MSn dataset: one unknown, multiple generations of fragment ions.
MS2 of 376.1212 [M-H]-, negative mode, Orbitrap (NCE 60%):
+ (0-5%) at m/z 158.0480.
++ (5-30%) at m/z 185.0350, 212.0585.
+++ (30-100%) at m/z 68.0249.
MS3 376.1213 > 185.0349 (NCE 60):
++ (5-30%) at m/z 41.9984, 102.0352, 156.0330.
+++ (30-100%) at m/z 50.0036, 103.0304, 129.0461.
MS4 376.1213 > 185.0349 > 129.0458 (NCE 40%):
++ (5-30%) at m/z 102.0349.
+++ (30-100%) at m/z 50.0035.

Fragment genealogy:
C20H15FN5O2- -(C10H10FN3)-> C10H5N2O2- -(C2O2)-> C8H5N2-
Which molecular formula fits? C20H16FN5O2
What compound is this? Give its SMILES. O=C(CCn1ccnn1)Nc1ccc(Oc2ccc(F)cc2)c2ccncc12
